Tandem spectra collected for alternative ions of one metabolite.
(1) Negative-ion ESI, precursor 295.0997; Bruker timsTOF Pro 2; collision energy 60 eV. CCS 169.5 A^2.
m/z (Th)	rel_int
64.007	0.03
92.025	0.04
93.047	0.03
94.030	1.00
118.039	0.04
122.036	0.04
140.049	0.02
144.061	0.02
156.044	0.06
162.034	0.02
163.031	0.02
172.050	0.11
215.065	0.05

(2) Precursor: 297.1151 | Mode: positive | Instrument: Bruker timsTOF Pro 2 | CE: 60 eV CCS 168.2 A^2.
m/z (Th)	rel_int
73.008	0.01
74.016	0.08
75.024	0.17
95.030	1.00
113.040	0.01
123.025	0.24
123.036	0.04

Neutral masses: 296.1070 from 295.0997 as [M-H]-, 296.1078 from 297.1151 as [M+H]+.
Q: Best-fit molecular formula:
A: C16H13FN4O
Q: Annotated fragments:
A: from the [M-H]- precursor, 172.050 C9H6N3O-, 122.036 C5H4N3O-, 92.025 C4H2N3-
Q: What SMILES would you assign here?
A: Cc1cc(NC(=O)c2ccc(F)cc2)n(-c2ccccn2)n1
